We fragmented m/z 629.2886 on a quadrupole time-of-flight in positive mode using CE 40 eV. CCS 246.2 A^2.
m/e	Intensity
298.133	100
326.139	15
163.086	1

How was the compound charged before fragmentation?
[2M+Na]+
Composition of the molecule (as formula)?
C15H18FN5O
Hydrogen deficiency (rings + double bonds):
9
Suggested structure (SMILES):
Cc1cc(-c2nnn(CC(=O)N(C)CC3CC3)n2)ccc1F
